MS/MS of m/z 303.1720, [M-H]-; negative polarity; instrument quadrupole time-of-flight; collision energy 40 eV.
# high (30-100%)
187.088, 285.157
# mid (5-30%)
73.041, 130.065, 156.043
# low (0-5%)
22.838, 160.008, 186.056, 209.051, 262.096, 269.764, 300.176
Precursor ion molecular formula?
C17H23N2O3-
Interpreted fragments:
187.088 C11H11N2O-; 130.065 C9H8N-; 73.041 C2H5N2O-
The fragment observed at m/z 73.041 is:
C2H5N2O-
Determine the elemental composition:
C17H24N2O3
Please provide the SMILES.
CC(C)CCC(=O)NCC(=O)NC1c2ccccc2CC1O
